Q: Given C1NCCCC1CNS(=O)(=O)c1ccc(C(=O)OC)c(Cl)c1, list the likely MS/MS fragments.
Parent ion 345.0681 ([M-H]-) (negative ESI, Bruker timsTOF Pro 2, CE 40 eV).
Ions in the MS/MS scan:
m/z,Int.,Ion
87.0443,5,
103.0299,6,
110.9998,12,C6H4Cl-
121.0273,9,
125.9876,8,
141.0107,10,C7H6ClO-
148.0420,9,
169.0075,3,
184.0153,20,
185.0011,58,
186.1162,4,
187.1247,16,
281.1064,100,
345.0634,5,
CCS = 183.1
